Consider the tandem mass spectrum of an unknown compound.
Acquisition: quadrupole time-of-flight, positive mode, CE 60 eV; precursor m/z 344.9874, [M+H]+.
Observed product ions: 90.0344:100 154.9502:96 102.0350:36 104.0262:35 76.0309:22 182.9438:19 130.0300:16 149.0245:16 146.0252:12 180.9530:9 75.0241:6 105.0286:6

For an [M+H]+ ion, the uncharged species has mass 344.9874 - 1.0073 = 343.9801 Da.
The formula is C15H9BrN2O3 (+1.4 ppm, RDBE 12).
Main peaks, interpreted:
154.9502 C6H4Br+, loss of C9H6N2O3
130.0300 C8H4NO+, loss of C7H6BrNO2
104.0262 C7H4O+, loss of C8H6BrN2O2
76.0309 C6H4+, loss of C9H6BrN2O3
75.0241 C6H3+, loss of C9H7BrN2O3
Candidate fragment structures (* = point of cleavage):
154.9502 *c1ccc(Br)cc1
104.0262 *C(=O)c1ccccc1*
This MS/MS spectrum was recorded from O=C(O)c1ccccc1-c1nnc(-c2ccc(Br)cc2)o1, which has the formula C15H9BrN2O3.
